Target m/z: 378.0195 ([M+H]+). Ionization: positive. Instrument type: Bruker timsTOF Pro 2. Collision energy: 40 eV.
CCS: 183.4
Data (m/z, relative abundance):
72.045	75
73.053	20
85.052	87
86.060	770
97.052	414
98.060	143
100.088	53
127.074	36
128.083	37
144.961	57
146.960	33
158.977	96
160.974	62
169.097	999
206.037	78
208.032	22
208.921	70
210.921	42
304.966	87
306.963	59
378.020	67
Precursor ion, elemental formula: C12H14Cl2N5O3S+. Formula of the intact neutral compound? C12H13Cl2N5O3S. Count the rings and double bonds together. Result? 8. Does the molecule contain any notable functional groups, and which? amide, aniline nitrogen, sulfonamide, benzene ring, aryl chloride. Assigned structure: CN(C)C(=O)Cn1cnc(NS(=O)(=O)c2cc(Cl)ccc2Cl)n1. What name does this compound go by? 2-[3-(2,5-dichlorobenzenesulfonamido)-1H-1,2,4-triazol-1-yl]-N,N-dimethylacetamide.
